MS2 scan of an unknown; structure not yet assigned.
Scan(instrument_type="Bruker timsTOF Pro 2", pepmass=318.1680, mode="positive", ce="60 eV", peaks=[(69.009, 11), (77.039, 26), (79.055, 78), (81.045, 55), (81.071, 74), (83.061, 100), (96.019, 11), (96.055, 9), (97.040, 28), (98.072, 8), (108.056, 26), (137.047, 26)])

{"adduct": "[M+H]+", "neutral_mass": "317.1600", "precursor_ion": "C14H20N7O2+", "fragments": "83.061 C4H7N2+; 81.071 C6H9+; 79.055 C6H7+", "formula": "C14H19N7O2", "rdbe": "9", "groups": "urea", "smiles": "Cc1nc(Cn2nnc(NC(=O)NC3CC=CCC3)c2C)no1"}
